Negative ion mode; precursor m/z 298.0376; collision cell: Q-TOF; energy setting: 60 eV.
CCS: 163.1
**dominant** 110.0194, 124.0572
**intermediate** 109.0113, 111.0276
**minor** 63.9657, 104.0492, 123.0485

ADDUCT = [M-H]-
FORMULA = C13H14FNO2S2
SMILES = c1(C)cc(S(=O)(=O)Nc2cc(F)ccc2C)c(C)s1
NAME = N-(5-fluoro-2-methylphenyl)-2,5-dimethylthiophene-3-sulfonamide
